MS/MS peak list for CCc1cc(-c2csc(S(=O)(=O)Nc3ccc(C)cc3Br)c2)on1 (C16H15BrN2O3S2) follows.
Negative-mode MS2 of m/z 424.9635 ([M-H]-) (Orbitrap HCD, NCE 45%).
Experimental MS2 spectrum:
small peaks (<5%): 369.9226, 166.0334 | mid-size peaks (5-30%): 424.9654, 246.9312, 213.9641, 183.9767, 182.9690, 177.0254, 150.0019, 148.9942 | big peaks (>30%): 178.0333, 78.9187
